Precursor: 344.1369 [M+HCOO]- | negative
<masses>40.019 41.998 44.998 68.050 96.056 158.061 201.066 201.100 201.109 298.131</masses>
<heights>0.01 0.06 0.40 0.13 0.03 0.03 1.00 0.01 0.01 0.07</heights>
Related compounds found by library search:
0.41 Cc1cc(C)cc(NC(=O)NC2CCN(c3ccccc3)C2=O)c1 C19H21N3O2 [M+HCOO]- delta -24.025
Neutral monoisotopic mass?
299.1382
Proposed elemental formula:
C15H17N5O2
Neutral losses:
CH2O2 (formic acid from the adduct) to 298.131
Unsaturation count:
10
List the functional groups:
amide, benzene ring
Enter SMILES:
CCn1nncc1C(=O)N1Cc2ccccc2CC1C(N)=O
Instrument:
Orbitrap ID-X
Collision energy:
20% (normalized)
